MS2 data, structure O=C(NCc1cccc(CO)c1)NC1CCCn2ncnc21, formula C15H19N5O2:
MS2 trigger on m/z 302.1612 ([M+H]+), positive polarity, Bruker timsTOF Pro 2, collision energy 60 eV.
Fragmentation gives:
"m/z","I(rel)"
"122.0715","100"
"121.0647","17"
"120.0560","2"
"103.0545","3"
"95.0605","3"
"91.0541","12"
"77.0383","17"
"70.0648","3"
"68.0495","9"
Ion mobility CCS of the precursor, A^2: 164.5
